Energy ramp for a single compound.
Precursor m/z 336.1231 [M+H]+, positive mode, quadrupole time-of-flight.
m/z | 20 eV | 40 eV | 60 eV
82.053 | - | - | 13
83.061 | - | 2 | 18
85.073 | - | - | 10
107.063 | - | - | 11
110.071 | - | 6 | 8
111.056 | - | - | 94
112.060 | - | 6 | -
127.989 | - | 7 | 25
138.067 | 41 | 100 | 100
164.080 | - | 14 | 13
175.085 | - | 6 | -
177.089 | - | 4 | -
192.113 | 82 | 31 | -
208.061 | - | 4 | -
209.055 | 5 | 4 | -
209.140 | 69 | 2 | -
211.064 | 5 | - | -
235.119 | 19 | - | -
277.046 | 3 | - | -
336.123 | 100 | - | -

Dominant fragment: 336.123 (C15H19ClN5O2+) at low energy, 138.067 (C6H8N3O+) at high energy.
Q: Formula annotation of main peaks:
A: 235.119 C11H15N4O2+, 209.140 C10H17N4O+, 192.113 C10H14N3O+, 138.067 C6H8N3O+, 127.989 C5H3ClNO+, 111.056 C5H7N2O+, 83.061 C4H7N2+, 82.053 C4H6N2+
Q: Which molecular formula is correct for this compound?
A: C15H18ClN5O2
Q: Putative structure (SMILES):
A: Cn1ccnc(N2CCC(NC(=O)c3cc(Cl)c[nH]3)CC2)c1=O
